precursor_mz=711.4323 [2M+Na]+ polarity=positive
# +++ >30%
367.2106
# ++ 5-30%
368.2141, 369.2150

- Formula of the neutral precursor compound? C19H28N4O2
- Formula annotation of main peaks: 367.2106 C19H28N4NaO2+
- Number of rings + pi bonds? 8
- Instrument: Bruker timsTOF Pro 2
- Energy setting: 20 eV
- CCS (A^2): 269.0
